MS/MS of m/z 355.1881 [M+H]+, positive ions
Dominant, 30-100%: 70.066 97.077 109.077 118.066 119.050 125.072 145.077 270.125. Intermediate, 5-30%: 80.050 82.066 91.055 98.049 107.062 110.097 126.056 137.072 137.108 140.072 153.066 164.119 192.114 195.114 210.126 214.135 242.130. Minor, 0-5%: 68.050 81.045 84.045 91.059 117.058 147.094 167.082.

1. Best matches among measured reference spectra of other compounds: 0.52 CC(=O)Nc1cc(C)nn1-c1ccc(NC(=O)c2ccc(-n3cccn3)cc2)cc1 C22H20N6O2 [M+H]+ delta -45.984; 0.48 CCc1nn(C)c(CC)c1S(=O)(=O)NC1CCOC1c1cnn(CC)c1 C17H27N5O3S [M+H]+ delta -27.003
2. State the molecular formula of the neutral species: C18H22N6O2
3. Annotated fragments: 125.072 C6H9N2O+; 118.066 C8H8N+; 70.066 C4H8N+
4. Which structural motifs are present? amide, benzene ring, pyrrolidine
5. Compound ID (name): N-cyclopropyl-1-{2-[5-(4-methylphenyl)-2H-1,2,3,4-tetrazol-2-yl]acetyl}pyrrolidine-2-carboxamide
6. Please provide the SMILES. Cc1ccc(-c2nnn(CC(=O)N3CCCC3C(=O)NC3CC3)n2)cc1
7. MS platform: Bruker timsTOF Pro 2
8. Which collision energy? 40 eV
9. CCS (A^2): 189.8
